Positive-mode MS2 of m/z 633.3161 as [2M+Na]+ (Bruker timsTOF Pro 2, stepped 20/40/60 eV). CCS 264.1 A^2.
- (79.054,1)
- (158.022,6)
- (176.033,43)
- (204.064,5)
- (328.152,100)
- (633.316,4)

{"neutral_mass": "305.1627", "formula": "C17H23NO4", "precursor_ion": "C34H46N2NaO8+", "smiles": "CCOC1CC(OC(=O)c2ccc(C)[nH]c2=O)C12CCCC2", "name": "3-ethoxyspiro[3.4]octan-1-yl 6-methyl-2-oxo-1,2-dihydropyridine-3-carboxylate"}
